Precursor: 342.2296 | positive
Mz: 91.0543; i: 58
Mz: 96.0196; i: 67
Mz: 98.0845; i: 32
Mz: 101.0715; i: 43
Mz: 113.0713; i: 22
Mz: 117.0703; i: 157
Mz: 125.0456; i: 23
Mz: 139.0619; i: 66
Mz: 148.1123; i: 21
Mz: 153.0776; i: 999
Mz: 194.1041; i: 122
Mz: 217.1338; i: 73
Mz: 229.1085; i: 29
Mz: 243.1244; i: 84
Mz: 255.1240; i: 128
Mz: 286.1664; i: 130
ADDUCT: [M+H]+
FORMULA: C19H27N5O
FRAGMENTS: 286.1664 C15H20N5O+; 255.1240 C14H15N4O+; 194.1041 C8H12N5O+; 153.0776 C6H9N4O+; 117.0703 C9H9+
DIAGNOSTIC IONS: 91.0543 = benzyl/tropylium
NAME: 2-benzyl-4-(1-tert-butyl-1H-1,2,4-triazole-3-carbonyl)-1-methylpiperazine
SMILES: c1ccc(CC2CN(C(=O)c3ncn(C(C)(C)C)n3)CCN2C)cc1
INSTRUMENT: Bruker timsTOF Pro 2
COLLISION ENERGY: 40 eV
CCS: 189.9
